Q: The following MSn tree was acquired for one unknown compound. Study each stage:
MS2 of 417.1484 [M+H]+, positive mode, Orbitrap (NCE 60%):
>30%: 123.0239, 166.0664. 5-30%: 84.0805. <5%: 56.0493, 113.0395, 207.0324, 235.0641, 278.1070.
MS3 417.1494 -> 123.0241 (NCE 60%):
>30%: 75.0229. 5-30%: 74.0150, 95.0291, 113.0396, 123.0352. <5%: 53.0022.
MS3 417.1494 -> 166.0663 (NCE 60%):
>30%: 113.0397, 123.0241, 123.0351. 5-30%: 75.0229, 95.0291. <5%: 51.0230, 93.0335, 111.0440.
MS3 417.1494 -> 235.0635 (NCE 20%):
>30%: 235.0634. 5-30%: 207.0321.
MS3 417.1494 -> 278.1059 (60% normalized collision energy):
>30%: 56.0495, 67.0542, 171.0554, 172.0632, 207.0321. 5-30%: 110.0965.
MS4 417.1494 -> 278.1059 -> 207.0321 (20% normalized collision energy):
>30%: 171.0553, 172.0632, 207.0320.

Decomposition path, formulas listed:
C21H23ClFN4O2+ -(C14H19ClN4O)-> C7H4FO+
C21H23ClFN4O2+ -(C12H14ClN3O)-> C9H9FNO+
C21H23ClFN4O2+ -(C9H11FN2O)-> C12H12ClN2O+
C21H23ClFN4O2+ -(C7H6FNO)-> C14H17ClN3O+ -(C4H9N)-> C10H8ClN2O+
{"formula": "C21H22ClFN4O2", "class": "Benzene and substituted derivatives / Benzoic acids and derivatives", "smiles": "O=C(NCCN1CCC(n2c(=O)[nH]c3cc(Cl)ccc32)CC1)c1ccc(F)cc1", "name": "Halopemide"}
